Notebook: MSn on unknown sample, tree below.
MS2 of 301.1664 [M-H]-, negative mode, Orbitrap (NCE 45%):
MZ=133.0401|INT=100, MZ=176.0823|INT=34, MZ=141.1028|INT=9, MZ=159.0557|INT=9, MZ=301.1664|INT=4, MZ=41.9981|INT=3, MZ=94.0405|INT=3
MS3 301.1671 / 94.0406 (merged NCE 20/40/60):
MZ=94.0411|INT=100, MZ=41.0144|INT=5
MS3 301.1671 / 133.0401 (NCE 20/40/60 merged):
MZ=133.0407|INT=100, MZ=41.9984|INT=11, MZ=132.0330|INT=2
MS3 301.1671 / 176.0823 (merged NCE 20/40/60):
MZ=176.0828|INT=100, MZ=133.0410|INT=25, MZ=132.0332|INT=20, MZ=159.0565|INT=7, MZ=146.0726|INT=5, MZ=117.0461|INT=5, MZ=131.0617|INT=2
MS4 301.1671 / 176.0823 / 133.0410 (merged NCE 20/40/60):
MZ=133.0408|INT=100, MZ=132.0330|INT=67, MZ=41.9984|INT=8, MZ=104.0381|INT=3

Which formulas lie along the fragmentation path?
C16H21N4O2-, minus C9H16N2O gives C7H5N2O-
C16H21N4O2-, minus C7H11NO gives C9H10N3O-, minus C2H5N gives C7H5N2O-
Q: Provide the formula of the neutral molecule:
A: C16H22N4O2
Q: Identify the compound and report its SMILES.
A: O=C(CCC1CCNC1)NCCn1c(=O)[nH]c2ccccc21
